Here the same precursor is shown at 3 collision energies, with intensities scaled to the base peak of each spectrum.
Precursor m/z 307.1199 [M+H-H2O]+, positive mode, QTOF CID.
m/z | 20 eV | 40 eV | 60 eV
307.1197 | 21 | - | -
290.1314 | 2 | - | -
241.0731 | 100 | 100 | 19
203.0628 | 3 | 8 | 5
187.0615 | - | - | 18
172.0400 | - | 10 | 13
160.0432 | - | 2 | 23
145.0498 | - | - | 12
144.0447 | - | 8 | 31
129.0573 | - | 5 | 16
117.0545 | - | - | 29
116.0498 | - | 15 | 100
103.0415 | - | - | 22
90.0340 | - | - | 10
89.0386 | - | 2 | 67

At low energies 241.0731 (C12H9N4O2+) dominates the spectrum; 116.0498 (C8H6N+) does so at high energies.
fragments: 241.0731 C12H9N4O2+; 187.0615 C9H7N4O+; 172.0400 C10H6NO2+; 144.0447 C9H6NO+; 129.0573 C9H7N+; 116.0498 C8H6N+; 103.0415 C7H5N+; 90.0340 C6H4N+
formula: C17H16N4O3
smiles: C(=O)(Nc1cccc(-n2ccnn2)c1)C1C2C=CC(C2)C1C(=O)O
name: 3-{[3-(1H-1,2,3-triazol-1-yl)phenyl]carbamoyl}bicyclo[2.2.1]hept-5-ene-2-carboxylic acid
